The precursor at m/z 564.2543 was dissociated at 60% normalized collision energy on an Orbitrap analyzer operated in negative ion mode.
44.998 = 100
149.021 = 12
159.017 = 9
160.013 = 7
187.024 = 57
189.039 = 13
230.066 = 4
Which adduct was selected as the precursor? [M+HCOO]-. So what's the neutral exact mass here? 519.2570. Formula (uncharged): C25H32F3N7O2. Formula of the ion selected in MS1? C26H33F3N7O4-. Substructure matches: amide, tertiary amine, benzene ring, piperidine, piperazine, trifluoromethyl. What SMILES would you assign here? C(CN1CCN(C(C)=O)CC1)Oc1ccc(C2CCN(C3=Nn4c(nnc4C(F)(F)F)CC3)CC2)cc1.
